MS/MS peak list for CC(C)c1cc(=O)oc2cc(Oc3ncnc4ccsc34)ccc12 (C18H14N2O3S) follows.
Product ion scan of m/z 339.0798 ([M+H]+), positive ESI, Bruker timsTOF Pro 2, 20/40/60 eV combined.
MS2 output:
[70.995,5]|[91.055,4]|[98.006,12]|[115.055,7]|[116.062,5]|[126.001,44]|[131.086,6]|[144.058,4]|[153.012,8]|[295.054,4]|[296.061,4]|[339.081,100]
